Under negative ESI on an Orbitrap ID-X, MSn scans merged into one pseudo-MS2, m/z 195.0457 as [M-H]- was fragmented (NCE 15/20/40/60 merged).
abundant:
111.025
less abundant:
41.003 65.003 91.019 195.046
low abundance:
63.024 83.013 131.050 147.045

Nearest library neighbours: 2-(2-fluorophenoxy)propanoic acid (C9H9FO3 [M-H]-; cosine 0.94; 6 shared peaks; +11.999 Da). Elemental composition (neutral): C10H9FO3. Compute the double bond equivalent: 6. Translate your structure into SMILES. c1(OC2(C(=O)O)CC2)ccccc1F. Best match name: 1-(2-Fluorophenoxy)cyclopropanecarboxylic acid.
